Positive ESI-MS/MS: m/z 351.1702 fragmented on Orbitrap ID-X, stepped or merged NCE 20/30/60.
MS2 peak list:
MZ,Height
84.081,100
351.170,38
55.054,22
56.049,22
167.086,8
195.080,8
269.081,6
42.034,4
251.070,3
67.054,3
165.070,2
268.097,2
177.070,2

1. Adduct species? [M+H]+
2. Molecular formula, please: C21H22N2O3
3. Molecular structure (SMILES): COc1ccccc1-c1cccc2cc(C(=O)NC3CCNCC3)oc12
